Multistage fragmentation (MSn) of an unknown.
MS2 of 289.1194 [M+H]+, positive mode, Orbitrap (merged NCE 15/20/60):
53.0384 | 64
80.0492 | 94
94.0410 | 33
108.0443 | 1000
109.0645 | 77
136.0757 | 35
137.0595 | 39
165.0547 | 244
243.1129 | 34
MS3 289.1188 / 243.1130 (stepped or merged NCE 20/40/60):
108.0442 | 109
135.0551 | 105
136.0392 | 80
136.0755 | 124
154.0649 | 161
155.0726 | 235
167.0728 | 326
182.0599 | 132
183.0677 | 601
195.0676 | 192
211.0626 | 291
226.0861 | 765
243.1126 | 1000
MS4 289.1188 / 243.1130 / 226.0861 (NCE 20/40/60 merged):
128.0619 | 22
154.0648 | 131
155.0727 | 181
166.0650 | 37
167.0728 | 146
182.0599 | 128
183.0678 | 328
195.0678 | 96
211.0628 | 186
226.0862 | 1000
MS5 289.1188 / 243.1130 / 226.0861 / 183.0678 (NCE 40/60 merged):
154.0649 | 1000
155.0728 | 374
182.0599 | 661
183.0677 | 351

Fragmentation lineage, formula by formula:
C15H17N2O4+, minus CH2O2 gives C14H15N2O2+, minus H3N gives C14H12NO2+, minus C2H3O gives C12H9NO+
1. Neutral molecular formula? C15H16N2O4
2. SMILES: c1[nH]cc(C)c1C(=O)NC(C(=O)O)c1ccc(OC)cc1
